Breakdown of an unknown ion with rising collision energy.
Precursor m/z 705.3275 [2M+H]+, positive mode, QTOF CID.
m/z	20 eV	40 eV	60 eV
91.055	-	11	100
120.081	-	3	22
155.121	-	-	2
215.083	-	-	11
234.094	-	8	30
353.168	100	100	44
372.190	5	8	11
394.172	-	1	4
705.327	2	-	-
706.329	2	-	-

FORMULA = C18H22F2N2O3
SMILES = O=C1CC(C(=O)N2CCC(O)(C(F)F)CC2)CN1Cc1ccccc1
